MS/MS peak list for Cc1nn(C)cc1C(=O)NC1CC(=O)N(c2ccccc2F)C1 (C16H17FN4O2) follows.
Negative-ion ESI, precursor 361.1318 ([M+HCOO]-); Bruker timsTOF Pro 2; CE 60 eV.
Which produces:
30-100%: m/z 95.0607 [C5H7N2-], 110.0408 [C6H5FN-], 134.0416 [C8H5FN-], 157.0411 [C9H5N2O-]
5-30%: m/z 82.0286 [C4H4NO-], 93.0450 [C5H5N2-], 96.0453 [C5H6NO-], 107.0254 [C5H3N2O-], 109.0394 [C5H5N2O-], 114.0357, 118.0290 [C7H4NO-], 138.0676 [C6H8N3O-], 156.0438, 178.0988 [C9H12N3O-]
0-5%: m/z 183.0585, 196.0513
CCS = 188.1
